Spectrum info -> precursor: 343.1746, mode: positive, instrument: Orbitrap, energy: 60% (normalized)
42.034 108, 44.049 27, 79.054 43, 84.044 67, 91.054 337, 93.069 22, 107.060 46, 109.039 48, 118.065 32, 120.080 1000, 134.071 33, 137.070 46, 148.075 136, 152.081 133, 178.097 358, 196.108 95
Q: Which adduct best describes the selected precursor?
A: [M+H]+
Q: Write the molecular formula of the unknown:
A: C18H22N4O3
Q: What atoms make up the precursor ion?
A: C18H23N4O3+
Q: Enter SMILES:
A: Cc1cc(=O)n(CC(=O)N(C)c2ccccc2)c(N2CCOCC2)n1
Q: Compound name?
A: N-METHYL-2-[4-METHYL-2-(MORPHOLIN-4-YL)-6-OXO-1,6-DIHYDROPYRIMIDIN-1-YL]-N-PHENYLACETAMIDE
